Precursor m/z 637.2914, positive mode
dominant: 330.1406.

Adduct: [2M+Na]+
Formula: C13H20F3N3O2
Instrument: Bruker timsTOF Pro 2
Collision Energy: 40 eV
Ccs: 231.9
